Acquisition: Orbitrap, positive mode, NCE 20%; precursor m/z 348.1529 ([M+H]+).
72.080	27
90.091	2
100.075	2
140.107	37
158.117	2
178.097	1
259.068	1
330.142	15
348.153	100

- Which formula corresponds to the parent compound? C15H20F3N3O3
- Does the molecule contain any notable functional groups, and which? amide, alcohol, tertiary amine, pyridine, morpholine, trifluoromethyl
- Please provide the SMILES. CC1COCC(CO)(CNC(=O)c2ccnc(C(F)(F)F)c2)N1C
